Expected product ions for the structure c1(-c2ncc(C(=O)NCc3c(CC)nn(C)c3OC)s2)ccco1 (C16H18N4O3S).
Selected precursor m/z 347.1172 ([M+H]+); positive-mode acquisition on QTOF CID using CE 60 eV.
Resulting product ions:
# medium [5–30 %]
67.054 95.061 [C5H7N2+] 109.076 [C6H9N2+]
# tall [> 30 %]
123.056 [C6H7N2O+] 137.071 [C7H9N2O+] 138.079 [C7H10N2O+] 150.001 [C7H4NOS+] 153.103 [C8H13N2O+]
CCS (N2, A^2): 186.3
